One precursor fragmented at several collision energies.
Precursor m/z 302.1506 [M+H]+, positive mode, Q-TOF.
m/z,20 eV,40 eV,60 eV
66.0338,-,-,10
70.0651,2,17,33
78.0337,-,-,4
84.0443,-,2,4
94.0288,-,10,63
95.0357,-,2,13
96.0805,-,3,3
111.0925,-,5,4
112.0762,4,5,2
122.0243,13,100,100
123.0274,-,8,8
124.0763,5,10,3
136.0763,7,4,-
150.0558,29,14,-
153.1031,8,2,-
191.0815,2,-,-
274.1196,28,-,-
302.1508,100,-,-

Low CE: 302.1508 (C16H20N3O3+) most intense. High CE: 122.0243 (C6H4NO2+) most intense.
Q: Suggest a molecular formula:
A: C16H19N3O3
Q: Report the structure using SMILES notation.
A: CCOc1ccc(C(=O)N2CCCC2c2cc(C)no2)cn1
